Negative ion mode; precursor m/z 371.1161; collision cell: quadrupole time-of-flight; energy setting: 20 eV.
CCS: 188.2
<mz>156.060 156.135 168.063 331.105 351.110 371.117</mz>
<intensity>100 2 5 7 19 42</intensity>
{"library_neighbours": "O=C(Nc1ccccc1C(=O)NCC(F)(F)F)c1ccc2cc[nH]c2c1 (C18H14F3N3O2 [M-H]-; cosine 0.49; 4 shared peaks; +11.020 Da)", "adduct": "[M-H]-", "neutral_mass": "372.1232", "formula": "C16H19F3N4OS", "fragments": "351.110 C16H17F2N4OS-; 331.105 C16H16FN4OS-; 156.060 C6H10N3S-", "smiles": "CC(C)(C)c1nnc(NC(=O)NC(Cc2ccccc2)C(F)(F)F)s1", "name": "3-(5-tert-butyl-1,3,4-thiadiazol-2-yl)-1-(1,1,1-trifluoro-3-phenylpropan-2-yl)urea"}
